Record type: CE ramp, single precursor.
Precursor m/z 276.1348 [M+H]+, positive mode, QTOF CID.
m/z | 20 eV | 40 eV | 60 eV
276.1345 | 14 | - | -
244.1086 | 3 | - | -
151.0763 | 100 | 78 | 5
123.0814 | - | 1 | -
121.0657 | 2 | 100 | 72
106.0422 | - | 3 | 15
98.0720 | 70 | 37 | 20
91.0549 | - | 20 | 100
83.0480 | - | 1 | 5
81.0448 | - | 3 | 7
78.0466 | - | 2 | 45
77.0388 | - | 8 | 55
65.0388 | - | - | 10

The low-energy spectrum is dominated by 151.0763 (C9H11O2+), the high-energy spectrum by 91.0549 (C7H7+).
Assign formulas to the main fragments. 151.0763 C9H11O2+; 121.0657 C8H9O+; 98.0720 C4H8N3+; 91.0549 C7H7+; 78.0466 C6H6+; 77.0388 C6H5+. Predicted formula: C14H17N3O3. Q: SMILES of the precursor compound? COc1ccc(CC(=O)Nc2ccn(C)n2)c(OC)c1.
